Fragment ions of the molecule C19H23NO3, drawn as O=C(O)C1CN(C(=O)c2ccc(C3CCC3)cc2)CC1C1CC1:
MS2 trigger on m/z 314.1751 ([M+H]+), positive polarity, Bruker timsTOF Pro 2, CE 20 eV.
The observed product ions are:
strong (>30%): 159.0812 [C11H11O+] 314.1749 [C19H24NO3+]
medium (5-30%): 131.0502 [C9H7O+]
CCS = 180.9
